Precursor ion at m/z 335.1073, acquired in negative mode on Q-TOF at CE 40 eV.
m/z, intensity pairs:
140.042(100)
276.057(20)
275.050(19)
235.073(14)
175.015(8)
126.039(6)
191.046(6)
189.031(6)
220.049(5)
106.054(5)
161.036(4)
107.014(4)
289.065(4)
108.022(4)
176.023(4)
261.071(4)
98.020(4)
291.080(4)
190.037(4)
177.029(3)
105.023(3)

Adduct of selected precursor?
[M-H]-
Uncharged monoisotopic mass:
336.1144
Possible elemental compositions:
C16H20N2O4S (+0.6 ppm), C14H22FO6P (+2.3 ppm), C11H21ClN6O2S (+3.1 ppm), C17H13FN6O (+3.2 ppm), C11H20F4N2O3S (+4.5 ppm); 75 CHNOPSFCl formulas within 10 ppm
Formula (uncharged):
C16H20N2O4S
Assign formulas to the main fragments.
291.080 C14H15N2O3S-; 289.065 C14H13N2O3S-; 276.057 C13H12N2O3S-; 275.050 C13H11N2O3S-; 261.071 C13H13N2O2S-; 140.042 C6H8N2S-; 126.039 C6H8NS-
Deduced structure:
CCc1nc(NC(=O)c2ccc(OC)c(OCCO)c2)sc1C
